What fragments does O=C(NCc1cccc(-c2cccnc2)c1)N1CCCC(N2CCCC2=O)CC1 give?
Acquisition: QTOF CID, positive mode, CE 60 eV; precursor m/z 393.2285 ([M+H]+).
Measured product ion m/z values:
96.045	100
98.097	21
138.092	100
167.074	33
168.081	35
181.098	29
209.129	20
211.087	26
CCS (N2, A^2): 192.8
